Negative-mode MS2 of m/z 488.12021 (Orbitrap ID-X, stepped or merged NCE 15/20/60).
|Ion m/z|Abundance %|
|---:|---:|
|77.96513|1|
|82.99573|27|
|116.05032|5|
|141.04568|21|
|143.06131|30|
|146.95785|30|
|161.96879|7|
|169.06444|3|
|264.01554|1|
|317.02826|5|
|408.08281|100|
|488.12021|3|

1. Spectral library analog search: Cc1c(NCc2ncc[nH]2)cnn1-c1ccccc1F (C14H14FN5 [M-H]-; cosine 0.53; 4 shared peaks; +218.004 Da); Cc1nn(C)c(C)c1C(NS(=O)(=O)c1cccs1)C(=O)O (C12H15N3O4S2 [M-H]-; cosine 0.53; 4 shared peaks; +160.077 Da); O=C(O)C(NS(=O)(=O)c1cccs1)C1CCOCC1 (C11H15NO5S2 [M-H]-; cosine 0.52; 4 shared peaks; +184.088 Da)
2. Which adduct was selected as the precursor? [M-H]-
3. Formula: C25H23N5O2S2
4. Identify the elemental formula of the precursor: C25H22N5O2S2-
5. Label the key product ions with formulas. 146.95785 C4H3O2S2-; 143.06131 C9H7N2-; 82.99573 C4H3S-
6. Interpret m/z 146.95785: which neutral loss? C21H19N5
7. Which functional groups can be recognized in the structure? aniline nitrogen, nitrile, sulfonamide, benzene ring, thiophene, imidazole
8. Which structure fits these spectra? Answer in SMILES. N#Cc1ccc2c(c1)CN(S(=O)(=O)c1cccs1)C(Cc1ccccc1)CN2Cc1cnc[nH]1
